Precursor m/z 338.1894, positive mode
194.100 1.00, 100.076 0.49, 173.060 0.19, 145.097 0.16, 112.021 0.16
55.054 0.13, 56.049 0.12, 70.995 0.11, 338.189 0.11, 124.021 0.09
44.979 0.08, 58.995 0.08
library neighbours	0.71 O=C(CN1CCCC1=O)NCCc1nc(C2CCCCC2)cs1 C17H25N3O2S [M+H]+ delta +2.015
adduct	[M+H]+
candidate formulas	C16H29ClFNO3 (+0.4 ppm), C17H27N3O2S (-0.8 ppm), C14H28FN3O3S (-4.2 ppm), C12H22F3N7O (-5.0 ppm); 14 CHNOPSFCl formulas within 5 ppm
formula	C17H27N3O2S
fragments	194.100 C11H16NS+; 145.097 C6H13N2O2+; 124.021 C6H6NS+; 112.021 C5H6NS+; 100.076 C5H10NO+; 56.049 C3H6N+; 55.054 C4H7+
rdbe	6
groups	amide; tertiary amine; morpholine; thiazole
smiles	O=C(CN1CCOCC1)NCCc1nc(C2CCCCC2)cs1
name	N-[2-(4-cyclohexyl-1,3-thiazol-2-yl)ethyl]-2-(morpholin-4-yl)acetamide
instrument	Orbitrap ID-X, MSn scans merged into one pseudo-MS2
collision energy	stepped or merged NCE 20/30/40/60
